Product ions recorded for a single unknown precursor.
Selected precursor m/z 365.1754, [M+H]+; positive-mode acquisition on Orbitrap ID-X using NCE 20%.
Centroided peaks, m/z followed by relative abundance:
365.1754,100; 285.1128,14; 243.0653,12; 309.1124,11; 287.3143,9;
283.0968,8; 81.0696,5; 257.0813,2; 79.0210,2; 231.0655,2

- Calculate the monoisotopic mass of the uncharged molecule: 364.1675
- Precursor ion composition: C23H25O4+
- Which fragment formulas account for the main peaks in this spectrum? 309.1124 C19H17O4+, 285.1128 C17H17O4+, 283.0968 C17H15O4+, 243.0653 C14H11O4+, 81.0696 C6H9+
- Give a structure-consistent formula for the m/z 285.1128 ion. C17H17O4+
- The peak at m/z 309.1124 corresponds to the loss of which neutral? C4H8
- What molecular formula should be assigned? C23H24O4
- Compute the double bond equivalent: 12
- Chemotaxonomic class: Benzophenones
- Biosynthetic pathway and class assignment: Polyketides; Phloroglucinols; Acyl phloroglucinols
- Identify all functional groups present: ketone, phenol, benzene ring
- What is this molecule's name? Clusiacyclol A
- Deduced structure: CC12CCC3C1C(c1c(cc(O)c(C(=O)c4ccccc4)c1O)O2)C3(C)C
